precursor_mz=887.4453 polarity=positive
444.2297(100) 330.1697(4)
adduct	[2M+H]+
neutral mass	443.2209
formula	C27H29N3O3
fragments	444.2297 C27H30N3O3+
instrument	Bruker timsTOF Pro 2
collision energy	40 eV
